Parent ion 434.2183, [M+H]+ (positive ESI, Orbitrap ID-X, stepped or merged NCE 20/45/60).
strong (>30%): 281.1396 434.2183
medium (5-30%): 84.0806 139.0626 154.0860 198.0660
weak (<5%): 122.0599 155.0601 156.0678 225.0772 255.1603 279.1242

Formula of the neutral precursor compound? C24H27N5O3. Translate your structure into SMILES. COc1ccc(NC(=O)Nc2cccc(-c3ccc(N4CCCCC4)nn3)c2)c(OC)c1. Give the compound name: 3-(2,4-DIMETHOXYPHENYL)-1-{3-[6-(PIPERIDIN-1-YL)PYRIDAZIN-3-YL]PHENYL}UREA.
